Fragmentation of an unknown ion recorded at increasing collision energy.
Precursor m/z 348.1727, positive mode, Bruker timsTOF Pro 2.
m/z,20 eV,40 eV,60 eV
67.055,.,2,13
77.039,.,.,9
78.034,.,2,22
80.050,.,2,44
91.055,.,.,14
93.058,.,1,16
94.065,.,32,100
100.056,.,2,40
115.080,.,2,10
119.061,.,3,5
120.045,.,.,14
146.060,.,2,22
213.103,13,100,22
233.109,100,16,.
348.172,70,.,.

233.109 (C13H14FN2O+) rules the low-energy spectrum, and 94.065 (C6H8N+) rules the high-energy one.
1. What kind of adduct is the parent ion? [M+H]+
2. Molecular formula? C18H22FN3O3
3. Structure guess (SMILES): c1ccc(C#N)c(OCCN2CC(F)CC2C(=O)N2CCOCC2)c1
4. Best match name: 2-{2-[(2S,4R)-4-fluoro-2-(morpholine-4-carbonyl)pyrrolidin-1-yl]ethoxy}benzonitrile
